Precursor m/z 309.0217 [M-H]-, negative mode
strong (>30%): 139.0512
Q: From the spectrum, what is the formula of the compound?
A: C12H11ClN4O2S
Q: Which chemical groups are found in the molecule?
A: amide; pyridine; aryl chloride
Q: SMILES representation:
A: c1(-c2nsc(NC(=O)C3CCCO3)n2)ncccc1Cl
Q: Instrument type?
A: Bruker timsTOF Pro 2
Q: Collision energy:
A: 40 eV
Q: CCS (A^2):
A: 255.5
